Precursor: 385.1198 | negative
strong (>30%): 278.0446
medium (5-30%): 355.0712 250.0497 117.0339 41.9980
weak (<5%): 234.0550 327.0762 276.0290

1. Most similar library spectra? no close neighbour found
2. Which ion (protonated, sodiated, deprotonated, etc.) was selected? [M-H]-
3. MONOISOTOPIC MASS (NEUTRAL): 386.1267
4. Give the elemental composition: C23H18N2O4
5. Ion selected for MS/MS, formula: C23H17N2O4-
6. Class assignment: Phenylpropanoids and polyketides / Flavonoids
7. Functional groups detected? amide; benzene ring; pyridine
8. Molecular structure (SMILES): CCOc1ccccc1-c1cc(=O)c2ccc(NC(=O)c3ccncc3)cc2o1
9. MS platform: Orbitrap ID-X
10. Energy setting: 60% (normalized)
